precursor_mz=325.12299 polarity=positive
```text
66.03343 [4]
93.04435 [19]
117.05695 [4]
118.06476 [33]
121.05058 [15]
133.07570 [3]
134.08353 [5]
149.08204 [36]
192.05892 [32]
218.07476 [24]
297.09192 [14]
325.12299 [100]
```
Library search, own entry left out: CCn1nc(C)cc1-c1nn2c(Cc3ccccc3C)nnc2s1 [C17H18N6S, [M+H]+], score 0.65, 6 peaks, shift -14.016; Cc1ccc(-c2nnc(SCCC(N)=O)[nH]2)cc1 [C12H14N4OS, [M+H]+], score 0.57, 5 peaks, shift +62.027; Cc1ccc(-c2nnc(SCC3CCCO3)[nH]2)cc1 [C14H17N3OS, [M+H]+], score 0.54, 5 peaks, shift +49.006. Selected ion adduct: [M+H]+. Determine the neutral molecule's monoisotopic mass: 324.1157. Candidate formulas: C16H16N6S (0.0 ppm), C13H25O5PS (-1.0 ppm), C23H16O2 (+2.1 ppm), C13H14F2N6O2 (+3.3 ppm); 30 CHNOPSFCl formulas within 5 ppm. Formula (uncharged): C16H16N6S. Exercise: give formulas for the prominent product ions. 297.09192 C14H13N6S+; 93.04435 C5H5N2+; 66.03343 C4H4N+. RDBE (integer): 12. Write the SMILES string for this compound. CCn1nc(C)cc1-c1nn2c(-c3ccc(C)cc3)nnc2s1. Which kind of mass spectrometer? Orbitrap ID-X. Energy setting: stepped or merged NCE 20/30/60.
